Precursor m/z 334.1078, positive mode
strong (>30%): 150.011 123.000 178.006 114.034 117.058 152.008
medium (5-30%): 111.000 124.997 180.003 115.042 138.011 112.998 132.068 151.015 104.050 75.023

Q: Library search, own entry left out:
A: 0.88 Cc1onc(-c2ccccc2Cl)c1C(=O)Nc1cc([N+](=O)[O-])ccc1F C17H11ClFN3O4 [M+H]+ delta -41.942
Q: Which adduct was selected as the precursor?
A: [M+H]+
Q: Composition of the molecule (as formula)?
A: C15H16ClN5O2
Q: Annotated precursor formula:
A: C15H17ClN5O2+
Q: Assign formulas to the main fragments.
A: 111.000 C6H4Cl+, 75.023 C6H3+
Q: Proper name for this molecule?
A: 1-(2-chlorophenyl)-N-(2-methyl-6-oxopiperidin-3-yl)-1H-1,2,3-triazole-4-carboxamide
Q: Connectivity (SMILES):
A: CC1NC(=O)CCC1NC(=O)c1cn(-c2ccccc2Cl)nn1
Q: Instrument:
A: Bruker timsTOF Pro 2
Q: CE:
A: 60 eV
Q: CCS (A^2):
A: 184.3
